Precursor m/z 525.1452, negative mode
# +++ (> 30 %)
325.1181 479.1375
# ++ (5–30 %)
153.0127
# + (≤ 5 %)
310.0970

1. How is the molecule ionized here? [M+HCOO]-
2. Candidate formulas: C24H24N4O5S (+0.5 ppm), C14H25N8O9P (-2.5 ppm), C14H28ClF6N4O3P (-4.5 ppm); 180 CHNOPSFCl formulas within 5 ppm
3. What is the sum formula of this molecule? C24H24N4O5S
4. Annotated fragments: 479.1375 C24H23N4O5S-, 153.0127 C6H5N2OS-
5. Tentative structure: COc1cc(Oc2ccnc3cc(OC)c(OC)cc23)ccc1NC(=O)NC(C)c1nccs1
6. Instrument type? Orbitrap ID-X
7. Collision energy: NCE 15
